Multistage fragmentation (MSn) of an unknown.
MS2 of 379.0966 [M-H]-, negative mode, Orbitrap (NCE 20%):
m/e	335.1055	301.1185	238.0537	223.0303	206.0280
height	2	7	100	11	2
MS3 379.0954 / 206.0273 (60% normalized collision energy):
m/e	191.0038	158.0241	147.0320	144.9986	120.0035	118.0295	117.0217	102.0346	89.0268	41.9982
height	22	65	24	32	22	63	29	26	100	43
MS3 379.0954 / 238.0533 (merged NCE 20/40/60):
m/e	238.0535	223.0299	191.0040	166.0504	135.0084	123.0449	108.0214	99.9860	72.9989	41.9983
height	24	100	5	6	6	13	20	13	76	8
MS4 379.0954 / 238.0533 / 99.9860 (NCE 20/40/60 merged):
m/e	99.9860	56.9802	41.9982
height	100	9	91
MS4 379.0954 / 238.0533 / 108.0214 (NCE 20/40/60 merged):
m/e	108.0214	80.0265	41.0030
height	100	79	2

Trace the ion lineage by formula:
C17H19N2O6S-, minus C6H7NO3 gives C11H12NO3S-, minus C8H10O2 gives C3H2NOS-
C17H19N2O6S-, minus C6H7NO3 gives C11H12NO3S-, minus C5H8NOS gives C6H4O2-
Based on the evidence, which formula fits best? C17H20N2O6S
NPClassifier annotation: Amino acids and Peptides; β-lactams
What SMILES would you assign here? COc1cccc(OC)c1C(=O)NC1C(=O)N2C1SC(C)(C)C2C(=O)O
So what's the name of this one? methicillin
